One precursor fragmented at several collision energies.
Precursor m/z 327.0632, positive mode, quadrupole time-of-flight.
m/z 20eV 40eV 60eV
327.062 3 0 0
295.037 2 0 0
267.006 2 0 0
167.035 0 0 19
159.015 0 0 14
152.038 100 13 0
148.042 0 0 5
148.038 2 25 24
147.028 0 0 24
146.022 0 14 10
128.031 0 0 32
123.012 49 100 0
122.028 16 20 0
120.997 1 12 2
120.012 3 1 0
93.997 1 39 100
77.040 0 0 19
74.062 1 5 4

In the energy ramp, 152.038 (C4H10NO3S+) starts as the base peak and 93.997 (CH4NO2S+) ends as it.
adduct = [M+H]+
fragments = 152.038 C4H10NO3S+; 148.038 C6H5F3N+; 146.022 C6H3F3N+; 123.012 C3H7O3S+; 122.028 C3H8NO2S+; 120.997 C3H5O3S+; 93.997 CH4NO2S+
formula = C11H13F3N2O4S
smiles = COCCS(=O)(=O)NCC(=O)Nc1ccc(F)c(F)c1F
